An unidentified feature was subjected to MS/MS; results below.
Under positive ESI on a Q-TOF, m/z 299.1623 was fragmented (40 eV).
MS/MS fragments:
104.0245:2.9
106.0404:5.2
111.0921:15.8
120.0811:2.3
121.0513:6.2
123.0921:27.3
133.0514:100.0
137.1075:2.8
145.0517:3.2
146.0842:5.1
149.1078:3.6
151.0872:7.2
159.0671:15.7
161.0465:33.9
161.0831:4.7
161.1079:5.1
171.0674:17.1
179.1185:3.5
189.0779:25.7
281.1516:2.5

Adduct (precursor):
[M+H]+
Predicted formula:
C15H18N6O
Which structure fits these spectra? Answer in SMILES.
Cc1nn(C)c(C)c1C1OCCC1Nc1nccc(C#N)n1
